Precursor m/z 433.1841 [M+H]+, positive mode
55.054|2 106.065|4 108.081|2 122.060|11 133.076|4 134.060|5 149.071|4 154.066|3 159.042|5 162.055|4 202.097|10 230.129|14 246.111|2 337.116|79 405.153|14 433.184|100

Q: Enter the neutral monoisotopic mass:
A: 432.1773
Q: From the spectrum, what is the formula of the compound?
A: C22H23F3N4O2
Q: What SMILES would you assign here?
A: c1(C(F)(F)F)ccccc1CNC(=O)Cn1c(C)cc(-c2nnc(C3CCC3)o2)c1C
Q: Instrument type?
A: Orbitrap ID-X, MSn scans merged into one pseudo-MS2
Q: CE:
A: stepped or merged NCE 20/40/45/60
